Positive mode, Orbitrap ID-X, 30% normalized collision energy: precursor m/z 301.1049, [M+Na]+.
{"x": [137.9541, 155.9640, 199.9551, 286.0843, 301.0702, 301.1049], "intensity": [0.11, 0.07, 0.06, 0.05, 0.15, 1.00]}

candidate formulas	C15H18O5 (+0.9 ppm), C13H20F2O2S (+1.7 ppm), C12H19FO6 (-3.2 ppm), C8H15F5N4O (-3.3 ppm); 12 CHNOPSFCl formulas within 5 ppm
formula	C15H18O5
